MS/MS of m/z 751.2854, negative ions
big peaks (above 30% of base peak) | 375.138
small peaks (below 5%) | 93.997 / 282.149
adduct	[2M-H]-
formula	C19H24N2O4S
fragments	375.138 C19H23N2O4S-
smiles	CNS(=O)(=O)c1cc(C(=O)N(Cc2ccc(C(C)C)cc2)C2CC2)co1
instrument	Bruker timsTOF Pro 2
collision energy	stepped 20/40/60 eV
ccs	258.2
